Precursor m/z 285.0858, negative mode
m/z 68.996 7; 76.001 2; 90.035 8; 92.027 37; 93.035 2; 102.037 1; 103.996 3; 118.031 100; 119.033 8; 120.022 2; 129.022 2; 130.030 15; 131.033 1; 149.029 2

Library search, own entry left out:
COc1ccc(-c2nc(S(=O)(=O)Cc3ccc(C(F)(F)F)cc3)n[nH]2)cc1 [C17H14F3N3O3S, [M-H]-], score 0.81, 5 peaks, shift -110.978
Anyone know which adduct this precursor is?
[M-H]-
Formula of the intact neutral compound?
C13H13F3N2O2
Give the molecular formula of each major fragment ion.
130.030 C8H4NO-, 90.035 C6H4N-, 68.996 CF3-
Number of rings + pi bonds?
7
Deduced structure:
N#CCCCOc1ccc(C(=O)NCC(F)(F)F)cc1
Which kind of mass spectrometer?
Bruker timsTOF Pro 2
CE:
60 eV
Collision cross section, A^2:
169.0
